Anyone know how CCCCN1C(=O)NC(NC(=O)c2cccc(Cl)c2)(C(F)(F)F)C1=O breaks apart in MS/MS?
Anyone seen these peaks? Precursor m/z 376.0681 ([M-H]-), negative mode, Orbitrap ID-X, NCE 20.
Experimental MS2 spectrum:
Dominant (above 30% of base peak):
333.0602, 213.9861, 154.0053
Intermediate (5-30%):
376.0661, 233.9922
Minor (below 5%):
171.9958, 41.9980
